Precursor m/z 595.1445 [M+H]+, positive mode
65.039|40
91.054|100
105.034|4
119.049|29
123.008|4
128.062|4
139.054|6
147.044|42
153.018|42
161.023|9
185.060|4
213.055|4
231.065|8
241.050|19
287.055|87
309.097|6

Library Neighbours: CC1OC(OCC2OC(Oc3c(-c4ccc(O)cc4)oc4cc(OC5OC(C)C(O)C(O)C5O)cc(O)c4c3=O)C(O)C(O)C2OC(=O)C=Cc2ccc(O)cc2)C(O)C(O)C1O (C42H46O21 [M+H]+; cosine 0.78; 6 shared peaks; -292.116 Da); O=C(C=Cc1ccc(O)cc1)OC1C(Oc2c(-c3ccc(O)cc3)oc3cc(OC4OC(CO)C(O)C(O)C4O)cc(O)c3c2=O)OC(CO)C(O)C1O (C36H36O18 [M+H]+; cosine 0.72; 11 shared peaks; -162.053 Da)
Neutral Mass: 594.1373
Formula: C30H26O13
Class: Flavonoid glycosides
Smiles: O=C(C=Cc1ccc(O)cc1)OCC1OC(Oc2ccc3c(=O)cc(-c4ccc(O)c(O)c4)oc3c2O)C(O)C(O)C1O
Instrument: Orbitrap ID-X, MSn scans merged into one pseudo-MS2
Collision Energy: stepped or merged NCE 15/20/40/60
